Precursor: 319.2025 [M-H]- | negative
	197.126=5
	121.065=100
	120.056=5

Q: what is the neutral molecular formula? C18H28N2O3
Ring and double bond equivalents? 6
Identify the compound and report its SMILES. Cc1cc(C)cc(OCCNC(=O)N2CCCC(C(C)O)C2)c1
Which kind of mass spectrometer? Bruker timsTOF Pro 2
CE: 20/40/60 eV combined
Collision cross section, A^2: 184.3
